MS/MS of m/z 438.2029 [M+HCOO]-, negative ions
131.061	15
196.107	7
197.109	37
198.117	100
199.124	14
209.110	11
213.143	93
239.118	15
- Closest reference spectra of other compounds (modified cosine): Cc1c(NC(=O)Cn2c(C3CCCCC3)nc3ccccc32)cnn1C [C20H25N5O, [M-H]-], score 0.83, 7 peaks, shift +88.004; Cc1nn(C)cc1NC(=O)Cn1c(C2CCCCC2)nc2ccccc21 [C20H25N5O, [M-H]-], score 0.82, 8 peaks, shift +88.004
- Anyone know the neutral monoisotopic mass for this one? 393.2052
- Formula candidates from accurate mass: C15H31N5O5S (+0.3 ppm), C23H27N3O3 (-1.4 ppm), C10H26F3N9O4 (-3.3 ppm), C18H33F2N3S2 (-9.4 ppm); 62 CHNOPSFCl formulas within 10 ppm
- What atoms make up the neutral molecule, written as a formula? C23H27N3O3
- Which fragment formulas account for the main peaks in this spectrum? 198.117 C13H14N2-, 197.109 C13H13N2-, 131.061 C8H7N2-
- Can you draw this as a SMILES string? O=C(Cn1c(C2CCCCC2)nc2ccccc21)N1CCOCC1c1ccco1
- Which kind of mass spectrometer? Bruker timsTOF Pro 2
- CE: 60 eV
- Collision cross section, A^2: 206.3
